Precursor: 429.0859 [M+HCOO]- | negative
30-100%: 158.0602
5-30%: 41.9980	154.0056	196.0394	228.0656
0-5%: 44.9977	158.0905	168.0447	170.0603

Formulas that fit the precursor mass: C20H17ClN2O4 (0.0 ppm), C11H19ClFN6O4P (-0.3 ppm), C11H10F6N8O (-1.2 ppm), C13H17ClN8O2S (-1.8 ppm), C13H14ClFN8O3 (+4.0 ppm); 86 CHNOPSFCl formulas within 5 ppm
Predicted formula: C20H17ClN2O4
Can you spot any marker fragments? 41.9980 = cyanate
Output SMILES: COC(=O)C(Cc1cc(=O)[nH]c2ccccc12)NC(=O)c1ccc(Cl)cc1
What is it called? Rebamipide methyl ester
Instrument: Orbitrap ID-X
Collision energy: 60% (normalized)
